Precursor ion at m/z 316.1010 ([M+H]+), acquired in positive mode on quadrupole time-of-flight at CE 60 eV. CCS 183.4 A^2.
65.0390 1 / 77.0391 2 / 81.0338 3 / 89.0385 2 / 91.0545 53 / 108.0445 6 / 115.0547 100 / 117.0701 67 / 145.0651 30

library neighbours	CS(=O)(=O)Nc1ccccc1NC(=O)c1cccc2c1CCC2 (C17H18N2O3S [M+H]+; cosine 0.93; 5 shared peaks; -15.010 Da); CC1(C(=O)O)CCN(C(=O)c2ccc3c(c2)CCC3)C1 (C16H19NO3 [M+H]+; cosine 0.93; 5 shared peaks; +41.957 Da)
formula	C17H17NO3S
fragments	145.0651 C10H9O+; 117.0701 C9H9+; 115.0547 C9H7+; 91.0545 C7H7+
groups	amide, sulfone, benzene ring
smiles	CS(=O)(=O)c1ccc(NC(=O)c2ccc3c(c2)CCC3)cc1
name	N-(4-methanesulfonylphenyl)-2,3-dihydro-1H-indene-5-carboxamide
